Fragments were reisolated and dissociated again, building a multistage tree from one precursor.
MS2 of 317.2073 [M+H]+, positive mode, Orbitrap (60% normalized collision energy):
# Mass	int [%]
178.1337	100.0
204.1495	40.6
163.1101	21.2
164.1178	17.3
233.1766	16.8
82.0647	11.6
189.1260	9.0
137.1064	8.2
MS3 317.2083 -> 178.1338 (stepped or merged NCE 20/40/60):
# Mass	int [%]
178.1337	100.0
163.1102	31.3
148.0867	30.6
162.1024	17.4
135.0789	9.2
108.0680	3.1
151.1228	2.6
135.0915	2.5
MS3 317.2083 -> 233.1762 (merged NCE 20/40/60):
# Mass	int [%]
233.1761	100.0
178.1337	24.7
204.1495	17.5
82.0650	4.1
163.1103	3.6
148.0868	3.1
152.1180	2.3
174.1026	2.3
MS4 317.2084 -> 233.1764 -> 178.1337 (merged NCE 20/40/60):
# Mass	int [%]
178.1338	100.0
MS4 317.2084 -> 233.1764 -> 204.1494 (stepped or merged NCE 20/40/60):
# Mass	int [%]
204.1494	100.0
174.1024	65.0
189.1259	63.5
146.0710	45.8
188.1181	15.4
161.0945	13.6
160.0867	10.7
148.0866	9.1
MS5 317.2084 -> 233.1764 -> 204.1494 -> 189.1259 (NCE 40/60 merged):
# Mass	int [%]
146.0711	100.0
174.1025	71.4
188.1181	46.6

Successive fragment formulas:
C16H25N6O+ -(C6H9N3O)-> C10H16N3+
C16H25N6O+ -(C3H4N2O)-> C13H21N4+ -(C3H5N)-> C10H16N3+
C16H25N6O+ -(C3H4N2O)-> C13H21N4+ -(CH3N)-> C12H18N3+ -(CH3)-> C11H15N3+
formula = C16H24N6O
smiles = Cc1noc(CN2CCN(c3cc(C(C)(C)C)ncn3)CC2)n1
